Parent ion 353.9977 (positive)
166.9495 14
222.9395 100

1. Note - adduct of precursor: [M+H]+
2. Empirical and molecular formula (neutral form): C14H12BrNO5
3. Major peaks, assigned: 222.9395 C9H4BrO2+; 166.9495 C7H4Br+
4. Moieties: carboxylic acid, amide, benzene ring, morpholine, furan, aryl bromide
5. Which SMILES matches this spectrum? O=C(O)C1COCCN1C(=O)c1cc2cccc(Br)c2o1
6. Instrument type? Bruker timsTOF Pro 2
7. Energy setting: 40 eV
8. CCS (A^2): 168.7
